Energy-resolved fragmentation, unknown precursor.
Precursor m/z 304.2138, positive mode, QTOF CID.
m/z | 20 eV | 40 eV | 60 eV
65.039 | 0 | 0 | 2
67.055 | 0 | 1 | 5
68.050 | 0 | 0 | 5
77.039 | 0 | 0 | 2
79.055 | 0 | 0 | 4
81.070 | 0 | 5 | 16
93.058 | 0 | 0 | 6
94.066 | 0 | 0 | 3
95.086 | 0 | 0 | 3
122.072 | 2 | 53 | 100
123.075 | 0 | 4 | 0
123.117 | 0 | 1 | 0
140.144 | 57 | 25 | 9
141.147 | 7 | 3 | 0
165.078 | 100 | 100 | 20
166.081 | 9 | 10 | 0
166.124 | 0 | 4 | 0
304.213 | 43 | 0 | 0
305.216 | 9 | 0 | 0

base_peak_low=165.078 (C7H9N4O+); base_peak_high=122.072 (C6H8N3+)
Adduct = [M+H]+
Formula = C16H25N5O
Smiles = O=C(NCc1nnc2n1CCC2)N1CCC2CCCCC2C1
Name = N-({5H,6H,7H-pyrrolo[2,1-c][1,2,4]triazol-3-yl}methyl)-decahydroisoquinoline-2-carboxamide
